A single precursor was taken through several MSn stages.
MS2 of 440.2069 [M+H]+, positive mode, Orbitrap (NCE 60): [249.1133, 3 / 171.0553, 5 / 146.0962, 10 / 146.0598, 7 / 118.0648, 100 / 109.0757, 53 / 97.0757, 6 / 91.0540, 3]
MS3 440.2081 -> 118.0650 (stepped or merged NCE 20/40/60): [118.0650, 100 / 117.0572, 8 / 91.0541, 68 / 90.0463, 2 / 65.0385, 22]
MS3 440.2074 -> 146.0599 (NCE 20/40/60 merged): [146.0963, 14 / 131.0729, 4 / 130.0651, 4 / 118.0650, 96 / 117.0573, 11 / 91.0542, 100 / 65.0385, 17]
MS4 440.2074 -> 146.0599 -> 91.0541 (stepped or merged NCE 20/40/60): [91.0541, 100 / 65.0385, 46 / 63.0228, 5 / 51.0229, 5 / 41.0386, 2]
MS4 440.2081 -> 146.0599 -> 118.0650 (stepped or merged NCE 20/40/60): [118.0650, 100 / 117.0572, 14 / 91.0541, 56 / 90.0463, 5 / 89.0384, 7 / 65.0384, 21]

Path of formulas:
C26H26N5O2+ -(C18H18N4O2)-> C8H8N+
C26H26N5O2+ -(C17H18N4O)-> C9H8NO+ -(C2HNO)-> C7H7+
C26H26N5O2+ -(C17H18N4O)-> C9H8NO+ -(CO)-> C8H8N+
Assigned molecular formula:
C26H25N5O2
Structure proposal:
Cc1cc(C)n(-c2nc(-c3ccccc3)cc(=O)n2CC(=O)N2CCCc3ccccc32)n1
